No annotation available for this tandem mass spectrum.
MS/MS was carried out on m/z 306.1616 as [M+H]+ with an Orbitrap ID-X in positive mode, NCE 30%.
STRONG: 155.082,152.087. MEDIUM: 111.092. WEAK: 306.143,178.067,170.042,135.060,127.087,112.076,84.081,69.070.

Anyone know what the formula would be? C16H20FN3O2. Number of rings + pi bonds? 8. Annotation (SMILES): O=C1NCCCCC1NC(=O)N1CCc2c(F)cccc2C1.
